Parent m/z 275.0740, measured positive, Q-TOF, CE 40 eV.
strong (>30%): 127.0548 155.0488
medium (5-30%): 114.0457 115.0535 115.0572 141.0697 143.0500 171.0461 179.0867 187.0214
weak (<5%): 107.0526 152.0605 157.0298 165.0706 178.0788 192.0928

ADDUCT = [M+H-H2O]+
FORMULA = C15H16O4S
SMILES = CCCC(C(=O)O)S(=O)(=O)c1ccc2ccccc2c1
